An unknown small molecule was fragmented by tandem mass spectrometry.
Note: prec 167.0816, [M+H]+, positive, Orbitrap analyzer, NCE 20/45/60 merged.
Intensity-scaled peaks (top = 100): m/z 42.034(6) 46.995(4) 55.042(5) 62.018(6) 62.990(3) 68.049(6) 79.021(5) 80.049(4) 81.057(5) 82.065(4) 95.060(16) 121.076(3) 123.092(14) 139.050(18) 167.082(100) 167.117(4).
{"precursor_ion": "C8H11N2O2+", "fragments": "139.050 C6H7N2O2+; 123.092 C7H11N2+; 121.076 C7H9N2+; 95.060 C5H7N2+", "neutral_losses": "C2H4 (ethylene) to 139.050; CO2 (carbon dioxide) to 123.092; CH2O2 (formic acid (or H2O + CO)) to 121.076", "formula": "C8H10N2O2", "rdbe": "5", "smiles": "Cn1nc2c(c1C(=O)O)CCC2"}
